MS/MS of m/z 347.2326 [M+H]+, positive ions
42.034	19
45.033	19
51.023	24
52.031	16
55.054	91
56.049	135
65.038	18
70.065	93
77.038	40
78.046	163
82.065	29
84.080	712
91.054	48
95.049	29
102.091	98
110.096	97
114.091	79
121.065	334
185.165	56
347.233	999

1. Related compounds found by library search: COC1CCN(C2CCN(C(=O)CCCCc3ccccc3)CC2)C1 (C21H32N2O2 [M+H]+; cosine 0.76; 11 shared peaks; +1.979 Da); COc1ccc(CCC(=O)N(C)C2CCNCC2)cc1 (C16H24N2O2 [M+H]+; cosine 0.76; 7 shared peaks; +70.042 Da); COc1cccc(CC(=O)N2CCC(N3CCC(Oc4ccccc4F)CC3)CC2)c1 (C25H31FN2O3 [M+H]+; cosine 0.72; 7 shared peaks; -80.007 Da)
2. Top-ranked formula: C20H30N2O3
3. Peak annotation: 121.065 C8H9O+, 84.080 C5H10N+, 78.046 C6H6+
4. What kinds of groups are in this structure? amide; methoxy; tertiary amine; benzene ring; piperidine; pyrrolidine
5. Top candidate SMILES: COc1ccc(CCC(=O)N2CCC(N3CCC(OC)C3)CC2)cc1
6. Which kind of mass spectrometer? Orbitrap ID-X, MSn scans merged into one pseudo-MS2
7. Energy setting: merged NCE 20/40/45/60
